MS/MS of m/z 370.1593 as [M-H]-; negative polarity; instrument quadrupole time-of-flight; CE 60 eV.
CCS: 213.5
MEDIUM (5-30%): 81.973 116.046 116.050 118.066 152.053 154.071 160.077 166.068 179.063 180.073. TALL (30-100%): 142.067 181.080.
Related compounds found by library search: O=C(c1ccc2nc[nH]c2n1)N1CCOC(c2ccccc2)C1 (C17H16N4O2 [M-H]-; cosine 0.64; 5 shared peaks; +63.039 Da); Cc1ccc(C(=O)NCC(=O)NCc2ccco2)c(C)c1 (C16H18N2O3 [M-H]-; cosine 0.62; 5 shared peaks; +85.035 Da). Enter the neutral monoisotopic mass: 371.1667. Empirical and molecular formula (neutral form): C20H25N3O2S. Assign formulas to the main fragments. 181.080 C9H13N2S-; 180.073 C9H12N2S-; 160.077 C10H10NO-; 154.071 C8H12NS-; 152.053 C8H10NS-; 142.067 C10H8N-; 118.066 C8H8N-; 116.050 C8H6N-. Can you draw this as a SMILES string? CC1(C)CCc2nc(NC(=O)N3CC(O)CC3c3ccccc3)sc2C1. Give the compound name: N-(6,6-dimethyl-4,5,6,7-tetrahydro-1,3-benzothiazol-2-yl)-4-hydroxy-2-phenylpyrrolidine-1-carboxamide.
